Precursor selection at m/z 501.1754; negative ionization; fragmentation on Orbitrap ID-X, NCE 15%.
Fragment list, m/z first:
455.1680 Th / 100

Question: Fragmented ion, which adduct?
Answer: [M+HCOO]-
Question: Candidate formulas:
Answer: C17H31F2N4O4PS (+0.1 ppm), C24H23F3N4O2 (-0.2 ppm), C11H31ClFN8O6P (-1.0 ppm), C20H35Cl2FN2O2S (-1.8 ppm); 117 CHNOPSFCl formulas within 5 ppm
Question: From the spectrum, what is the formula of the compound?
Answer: C24H23F3N4O2
Question: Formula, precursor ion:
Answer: C25H24F3N4O4-
Question: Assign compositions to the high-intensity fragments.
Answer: 455.1680 C24H22F3N4O2-
Question: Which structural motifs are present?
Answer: urea, benzene ring, pyridine, piperidine, trifluoromethyl
Question: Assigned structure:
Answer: n1cc(C(F)(F)F)ccc1Oc1cccc(CC2CCN(C(=O)Nc3cccnc3)CC2)c1
Question: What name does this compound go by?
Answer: 1-Piperidinecarboxamide, N-3-pyridinyl-4-[3-[5-(trifluoromethyl)-2-pyridinyl]oxy]phenyl]methyl]-
